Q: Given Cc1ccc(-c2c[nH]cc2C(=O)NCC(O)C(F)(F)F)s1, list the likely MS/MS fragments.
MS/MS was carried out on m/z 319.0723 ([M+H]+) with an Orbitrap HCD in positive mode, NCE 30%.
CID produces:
ions <- data.frame(mz = c(162.973, 164.053, 176.107, 180.984, 190.032),
  abundance = c(0.30, 0.02, 0.02, 0.30, 1.00),
  label = c(NA, "C9H10NS+", NA, NA, "C10H8NOS+"))
